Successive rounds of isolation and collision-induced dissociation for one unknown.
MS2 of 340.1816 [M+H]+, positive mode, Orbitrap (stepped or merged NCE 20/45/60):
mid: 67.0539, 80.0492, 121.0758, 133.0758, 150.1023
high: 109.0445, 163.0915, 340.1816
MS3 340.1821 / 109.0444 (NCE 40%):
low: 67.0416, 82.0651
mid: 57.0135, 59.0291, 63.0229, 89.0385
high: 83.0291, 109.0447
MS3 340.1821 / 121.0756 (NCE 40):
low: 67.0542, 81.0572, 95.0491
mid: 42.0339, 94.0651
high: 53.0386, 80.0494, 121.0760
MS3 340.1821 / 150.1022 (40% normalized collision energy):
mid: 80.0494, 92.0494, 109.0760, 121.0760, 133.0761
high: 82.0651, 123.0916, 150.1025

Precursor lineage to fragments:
C20H23FN3O+, minus C13H17N3O gives C7H6F+
C20H23FN3O+, minus C13H14FNO gives C7H9N2+
C20H23FN3O+, minus C12H11FO gives C8H12N3+
formula	C20H22FN3O
smiles	Cc1ncc2c(n1)CCN(C(=O)C1(c3cccc(F)c3)CCCC1)C2
